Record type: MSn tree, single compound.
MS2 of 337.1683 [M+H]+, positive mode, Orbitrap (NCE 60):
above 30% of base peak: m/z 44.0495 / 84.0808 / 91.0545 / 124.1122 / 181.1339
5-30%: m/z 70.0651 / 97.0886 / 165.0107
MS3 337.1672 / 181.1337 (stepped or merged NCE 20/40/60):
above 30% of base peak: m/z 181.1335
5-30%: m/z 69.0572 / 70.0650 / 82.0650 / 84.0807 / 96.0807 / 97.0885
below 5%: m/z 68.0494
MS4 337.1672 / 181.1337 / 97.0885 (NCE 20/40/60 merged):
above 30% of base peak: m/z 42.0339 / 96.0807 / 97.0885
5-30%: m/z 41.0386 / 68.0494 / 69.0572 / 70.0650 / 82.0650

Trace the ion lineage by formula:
C18H26ClN2O2+, minus C8H9ClO gives C10H17N2O+, minus C4H6NO gives C6H11N+
FORMULA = C18H25ClN2O2
SMILES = O=C(CC(O)c1ccc(Cl)cc1)N1CCCC1C1CCCN1C
